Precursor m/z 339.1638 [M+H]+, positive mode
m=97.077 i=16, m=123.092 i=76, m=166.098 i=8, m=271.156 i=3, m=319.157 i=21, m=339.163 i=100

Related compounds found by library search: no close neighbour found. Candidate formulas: C18H24ClFN2O (+1.2 ppm), C8H22ClF3N8O (+2.4 ppm), C16H20F2N4O2 (+3.2 ppm), C10H23ClN8O3 (-4.9 ppm), C21H20F2N2 (-8.7 ppm); 44 CHNOPSFCl formulas within 10 ppm. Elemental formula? C16H20F2N4O2. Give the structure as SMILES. Cc1nn(C)cc1C(C)NC(=O)NCc1ccc(OC(F)F)cc1. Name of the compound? 1-{[4-(difluoromethoxy)phenyl]methyl}-3-[1-(1,3-dimethyl-1H-pyrazol-4-yl)ethyl]urea. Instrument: Bruker timsTOF Pro 2. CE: 20 eV. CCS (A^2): 167.2.
